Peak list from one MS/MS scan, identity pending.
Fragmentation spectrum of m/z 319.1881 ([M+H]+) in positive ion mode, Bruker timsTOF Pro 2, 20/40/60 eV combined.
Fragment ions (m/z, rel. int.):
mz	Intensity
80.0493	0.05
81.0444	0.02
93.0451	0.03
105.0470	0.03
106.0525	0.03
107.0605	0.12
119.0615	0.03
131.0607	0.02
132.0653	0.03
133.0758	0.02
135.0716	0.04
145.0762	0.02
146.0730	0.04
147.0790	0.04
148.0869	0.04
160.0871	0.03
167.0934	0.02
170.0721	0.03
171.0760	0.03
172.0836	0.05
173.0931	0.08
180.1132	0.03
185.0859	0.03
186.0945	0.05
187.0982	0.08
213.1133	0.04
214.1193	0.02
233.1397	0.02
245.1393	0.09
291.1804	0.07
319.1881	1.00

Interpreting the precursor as [M+H]+ gives M = 319.1881 - 1.0073, i.e. 318.1808 Da.
24 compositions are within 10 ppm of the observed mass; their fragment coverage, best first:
C15H22N6O2 +1.3 ppm, 91%
C12H23FN6O3 -2.3 ppm, 73%
C13H21F3N6 +8.9 ppm, 64%
C15H27FN2O2S +9.7 ppm, 63%
C13H27N4O3P -3.9 ppm, 61%
Highest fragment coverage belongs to C15H22N6O2, which deviates by +1.3 ppm and has RDBE 8.
Peak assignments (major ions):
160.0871 C9H10N3+, loss of C6H13N3O2
148.0869 C8H10N3+, loss of C7H13N3O2
146.0730 C8H8N3+, loss of C7H15N3O2
119.0615 C7H7N2+, loss of C8H16N4O2
107.0605 C6H7N2+, loss of C9H16N4O2
106.0525 C6H6N2+, loss of C9H17N4O2
80.0493 C5H6N+, loss of C10H17N5O2
The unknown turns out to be rac-2-(ethoxymethyl)-4-[(3R,4R)-3-methoxy-4-(1H-1,2,3-triazol-4-yl)pyrrolidin-1-yl]-6-methylpyrimidine; its formula is C15H22N6O2 and its SMILES is CCOCc1nc(C)cc(N2CC(OC)C(c3c[nH]nn3)C2)n1.
